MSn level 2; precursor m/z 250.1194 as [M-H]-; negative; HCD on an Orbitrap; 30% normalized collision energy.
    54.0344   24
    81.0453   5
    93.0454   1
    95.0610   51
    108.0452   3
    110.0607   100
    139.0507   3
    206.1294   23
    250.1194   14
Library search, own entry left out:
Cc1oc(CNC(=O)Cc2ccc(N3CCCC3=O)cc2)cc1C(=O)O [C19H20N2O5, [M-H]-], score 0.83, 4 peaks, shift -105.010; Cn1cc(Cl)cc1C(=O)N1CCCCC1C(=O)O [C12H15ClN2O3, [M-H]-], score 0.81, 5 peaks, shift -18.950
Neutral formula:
C12H17N3O3
Report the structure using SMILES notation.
Cc1cc(C(=O)N2CCCCC2C(=O)O)n(C)n1
